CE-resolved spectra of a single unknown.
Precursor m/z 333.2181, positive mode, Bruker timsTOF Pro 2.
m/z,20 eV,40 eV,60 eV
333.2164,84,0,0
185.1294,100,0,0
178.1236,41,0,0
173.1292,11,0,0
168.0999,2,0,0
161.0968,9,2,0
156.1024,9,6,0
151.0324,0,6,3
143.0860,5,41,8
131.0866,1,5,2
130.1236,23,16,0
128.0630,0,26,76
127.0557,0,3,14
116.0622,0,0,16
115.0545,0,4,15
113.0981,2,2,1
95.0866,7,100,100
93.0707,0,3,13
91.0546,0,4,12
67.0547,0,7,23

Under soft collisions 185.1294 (C9H17N2O2+) leads; under hard collisions 95.0866 (C7H11+) leads.
Adduct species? [M+H]+. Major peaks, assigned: 185.1294 C9H17N2O2+; 178.1236 C11H16NO+; 173.1292 C8H17N2O2+; 143.0860 C11H11+; 130.1236 C7H16NO+; 128.0630 C10H8+; 127.0557 C10H7+; 116.0622 C9H8+. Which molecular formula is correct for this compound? C19H28N2O3. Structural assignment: O=C(NCC1CCOC1c1ccccc1)NC1CCCCC1CO. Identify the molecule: 1-[2-(hydroxymethyl)cyclohexyl]-3-[(2-phenyloxolan-3-yl)methyl]urea.
